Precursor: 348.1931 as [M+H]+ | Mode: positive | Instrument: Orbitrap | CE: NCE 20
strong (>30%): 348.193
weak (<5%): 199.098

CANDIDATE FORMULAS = C19H21N7 (-0.1 ppm), C16H30NO5P (-1.0 ppm), C17H30ClNO4 (-1.5 ppm); 17 CHNOPSFCl formulas within 5 ppm
FORMULA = C19H21N7
SMILES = C1CN(c2ncc(CC)cn2)CCN1c1ccc(-c2ccncc2)nn1
